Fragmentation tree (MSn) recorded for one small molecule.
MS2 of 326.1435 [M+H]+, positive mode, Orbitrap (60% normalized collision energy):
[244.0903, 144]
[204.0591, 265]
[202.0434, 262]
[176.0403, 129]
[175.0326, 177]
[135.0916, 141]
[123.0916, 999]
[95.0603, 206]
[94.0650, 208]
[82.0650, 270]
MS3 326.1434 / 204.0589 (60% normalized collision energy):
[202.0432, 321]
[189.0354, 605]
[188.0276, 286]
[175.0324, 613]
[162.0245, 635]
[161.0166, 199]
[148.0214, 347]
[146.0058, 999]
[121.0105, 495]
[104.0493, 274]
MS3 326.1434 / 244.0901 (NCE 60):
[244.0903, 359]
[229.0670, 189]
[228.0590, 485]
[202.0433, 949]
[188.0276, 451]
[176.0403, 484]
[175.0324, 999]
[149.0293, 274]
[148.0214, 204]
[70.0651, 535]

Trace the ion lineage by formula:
C17H20N5S+, minus C7H10N2 gives C10H10N3S+
C17H20N5S+, minus C4H6N2 gives C13H14N3S+
Deduce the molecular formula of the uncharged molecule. C17H19N5S
Top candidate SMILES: Cc1nccn1CC1CN(c2ncnc3sc4c(c23)CCC4)C1
